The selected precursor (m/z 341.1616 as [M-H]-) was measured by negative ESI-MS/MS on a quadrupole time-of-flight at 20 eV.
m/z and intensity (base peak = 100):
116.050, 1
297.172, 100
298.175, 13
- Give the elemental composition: C18H22N4O3
- What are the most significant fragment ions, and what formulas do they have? 297.172 C17H21N4O-
- What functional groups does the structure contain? carboxylic acid, amide, tertiary amine, benzene ring, pyrazole
- Molecular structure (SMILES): CN(C)C(CNC(=O)c1cc(C(=O)O)n(-c2ccccc2)n1)C1CC1
